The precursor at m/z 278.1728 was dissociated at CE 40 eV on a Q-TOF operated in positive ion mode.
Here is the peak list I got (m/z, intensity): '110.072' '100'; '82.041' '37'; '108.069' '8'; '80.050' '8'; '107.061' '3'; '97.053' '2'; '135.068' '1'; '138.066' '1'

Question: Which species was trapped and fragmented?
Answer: [M+H]+
Question: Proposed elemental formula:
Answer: C12H19N7O
Question: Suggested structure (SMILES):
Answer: CCn1ncc(CN2CC(OC)C(c3c[nH]nn3)C2)n1
